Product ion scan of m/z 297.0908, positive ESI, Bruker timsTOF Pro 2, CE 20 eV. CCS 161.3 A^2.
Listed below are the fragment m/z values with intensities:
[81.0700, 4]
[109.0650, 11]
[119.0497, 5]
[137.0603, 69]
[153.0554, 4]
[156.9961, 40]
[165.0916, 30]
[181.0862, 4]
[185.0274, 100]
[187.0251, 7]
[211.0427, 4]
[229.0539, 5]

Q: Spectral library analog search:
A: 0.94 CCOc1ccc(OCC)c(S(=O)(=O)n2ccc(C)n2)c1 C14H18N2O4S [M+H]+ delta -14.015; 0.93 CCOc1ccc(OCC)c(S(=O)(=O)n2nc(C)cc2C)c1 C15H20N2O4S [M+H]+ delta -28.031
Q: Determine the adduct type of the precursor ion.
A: [M+H]+
Q: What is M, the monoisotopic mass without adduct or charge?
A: 296.0831
Q: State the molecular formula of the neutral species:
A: C13H16N2O4S
Q: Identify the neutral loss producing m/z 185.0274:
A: C5H8N2O
Q: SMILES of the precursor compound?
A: CCOc1ccc(OCC)c(S(=O)(=O)n2cccn2)c1
